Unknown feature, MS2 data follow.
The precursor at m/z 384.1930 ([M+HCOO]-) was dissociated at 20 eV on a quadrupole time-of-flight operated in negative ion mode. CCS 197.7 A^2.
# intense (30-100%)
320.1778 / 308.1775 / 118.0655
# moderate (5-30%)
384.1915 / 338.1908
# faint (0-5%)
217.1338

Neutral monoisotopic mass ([M+HCOO]-): 384.1930 - 44.9982 = 339.1948 Da
Taking C20H25N3O2 from the 28 candidates at 10 ppm (+0.4 ppm error, RDBE 10).
Reading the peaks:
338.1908 C20H24N3O2-, loss of formic acid from the adduct (CH2O2)
320.1778 C20H22N3O-, loss of CH4O3
308.1775 C19H22N3O-, loss of C2H4O3
217.1338 C13H17N2O-, loss of C8H9NO3
118.0655 C8H8N-, loss of C13H18N2O4
Final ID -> O=C(NCCN1CCc2ccccc2C1)NC(CO)c1ccccc1 | C20H25N3O2
